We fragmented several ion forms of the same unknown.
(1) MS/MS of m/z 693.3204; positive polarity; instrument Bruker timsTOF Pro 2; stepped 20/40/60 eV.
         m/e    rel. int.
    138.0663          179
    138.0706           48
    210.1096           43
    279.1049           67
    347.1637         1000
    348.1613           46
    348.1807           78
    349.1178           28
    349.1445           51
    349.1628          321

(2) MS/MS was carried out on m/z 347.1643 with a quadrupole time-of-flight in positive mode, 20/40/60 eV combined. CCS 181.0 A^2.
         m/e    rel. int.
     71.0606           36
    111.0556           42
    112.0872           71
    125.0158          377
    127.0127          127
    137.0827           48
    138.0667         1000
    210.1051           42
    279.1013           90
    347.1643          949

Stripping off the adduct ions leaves 346.1566 from 693.3204 as [2M+H]+, 346.1570 from 347.1643 as [M+H]+.
Chemical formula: C18H23ClN4O
MS2 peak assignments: from the [2M+H]+ precursor, 347.1637 C18H24ClN4O+, 138.0663 C6H8N3O+
What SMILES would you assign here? Cc1nn(C)c(N)c1C(=O)N(Cc1ccccc1Cl)C1CCCC1
